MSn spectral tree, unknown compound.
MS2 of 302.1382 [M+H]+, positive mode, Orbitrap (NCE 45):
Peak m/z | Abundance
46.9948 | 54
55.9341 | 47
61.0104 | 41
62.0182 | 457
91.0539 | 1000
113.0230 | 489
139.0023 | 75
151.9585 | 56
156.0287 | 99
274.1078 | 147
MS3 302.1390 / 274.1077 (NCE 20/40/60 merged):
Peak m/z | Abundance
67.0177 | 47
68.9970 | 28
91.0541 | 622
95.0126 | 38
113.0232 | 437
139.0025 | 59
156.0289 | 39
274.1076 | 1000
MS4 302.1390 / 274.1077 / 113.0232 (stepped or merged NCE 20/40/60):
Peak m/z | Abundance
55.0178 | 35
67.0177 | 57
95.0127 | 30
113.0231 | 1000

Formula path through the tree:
C17H20NO4+, minus C2H4 gives C15H16NO4+, minus C10H11NO gives C5H5O3+
FORMULA	C17H19NO4
SMILES	CCOc1coc(C(=O)NCCCc2ccccc2)cc1=O
